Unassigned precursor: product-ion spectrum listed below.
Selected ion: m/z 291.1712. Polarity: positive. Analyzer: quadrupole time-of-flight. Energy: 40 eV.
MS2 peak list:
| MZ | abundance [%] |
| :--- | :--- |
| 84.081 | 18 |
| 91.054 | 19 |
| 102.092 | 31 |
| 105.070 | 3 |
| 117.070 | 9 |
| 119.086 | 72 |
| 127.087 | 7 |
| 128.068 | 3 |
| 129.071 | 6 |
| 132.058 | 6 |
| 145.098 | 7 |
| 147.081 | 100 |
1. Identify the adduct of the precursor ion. [M+H]+
2. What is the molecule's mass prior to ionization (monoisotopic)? 290.1630
3. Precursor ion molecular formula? C16H23N2O3+
4. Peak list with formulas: 147.081 C10H11O+; 119.086 C9H11+; 102.092 C5H12NO+; 91.054 C7H7+; 84.081 C5H10N+
5. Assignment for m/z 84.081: C5H10N+
6. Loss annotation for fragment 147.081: C6H12N2O2
7. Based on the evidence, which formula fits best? C16H22N2O3
8. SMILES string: c1ccc2c(c1C)OCCC2NC(=O)N1CCCC1CO
